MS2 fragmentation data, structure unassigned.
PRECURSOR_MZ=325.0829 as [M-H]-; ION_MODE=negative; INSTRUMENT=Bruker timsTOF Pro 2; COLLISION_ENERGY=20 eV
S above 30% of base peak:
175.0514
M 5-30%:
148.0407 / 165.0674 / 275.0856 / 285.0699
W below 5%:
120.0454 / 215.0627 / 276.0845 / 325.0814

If [M-H]- is correct, the neutral compound is 325.0829 + 1.0073 = 326.0902 Da.
Formula: C15H16F2N2O2S, +0.4 ppm, RDBE 8 (one of 80 candidates at 10 ppm).
Main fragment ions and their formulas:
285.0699 C15H13N2O2S-, loss of F2H2
275.0856 C14H15N2O2S-, loss of CF2
175.0514 C9H7N2O2-, loss of C6H8F2S
165.0674 C8H9N2O2-, loss of C7H6F2S
148.0407 C8H6NO2-, loss of C7H9F2NS
Fragments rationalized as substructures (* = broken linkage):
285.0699 *C(*)Oc1ccccc1NCC(=O)NCCc1cccs1
275.0856 *Oc1ccccc1NCC(=O)NCCc1cccs1
175.0514 *CNC(=O)CNc1ccccc1O*
165.0674 *NC(=O)CNc1ccccc1O*
The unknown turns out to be 2-{[2-(difluoromethoxy)phenyl]amino}-N-[2-(thiophen-2-yl)ethyl]acetamide; its formula is C15H16F2N2O2S and its SMILES is C(Nc1ccccc1OC(F)F)C(=O)NCCc1cccs1.
